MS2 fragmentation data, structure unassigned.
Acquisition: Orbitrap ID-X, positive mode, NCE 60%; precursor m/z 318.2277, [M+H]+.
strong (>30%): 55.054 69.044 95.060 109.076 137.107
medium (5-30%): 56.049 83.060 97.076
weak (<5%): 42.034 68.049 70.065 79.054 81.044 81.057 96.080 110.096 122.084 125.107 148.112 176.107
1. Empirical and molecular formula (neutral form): C17H27N5O
2. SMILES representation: CC(C)c1cnn(C)c1CNC1CC(Cn2ccnc2)CC1O
